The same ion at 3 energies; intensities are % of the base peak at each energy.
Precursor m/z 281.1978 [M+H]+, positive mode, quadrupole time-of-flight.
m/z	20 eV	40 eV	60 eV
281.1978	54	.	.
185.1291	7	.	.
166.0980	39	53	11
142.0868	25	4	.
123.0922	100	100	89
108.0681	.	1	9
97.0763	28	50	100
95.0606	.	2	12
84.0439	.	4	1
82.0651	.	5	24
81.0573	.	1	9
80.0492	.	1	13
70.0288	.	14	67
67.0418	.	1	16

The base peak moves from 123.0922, C7H11N2+, at the lowest energy to 97.0763, C5H9N2+, at the highest.
1. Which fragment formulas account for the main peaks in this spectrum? 166.0980 C8H12N3O+, 142.0868 C7H12NO2+, 123.0922 C7H11N2+, 97.0763 C5H9N2+, 95.0606 C5H7N2+, 82.0651 C5H8N+, 80.0492 C5H6N+, 70.0288 C3H4NO+
2. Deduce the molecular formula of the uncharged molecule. C14H24N4O2
3. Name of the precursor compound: N-[1-(1,5-dimethyl-1H-pyrazol-4-yl)ethyl]-2,6-dimethylmorpholine-4-carboxamide
4. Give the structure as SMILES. Cc1c(C(C)NC(=O)N2CC(C)OC(C)C2)cnn1C
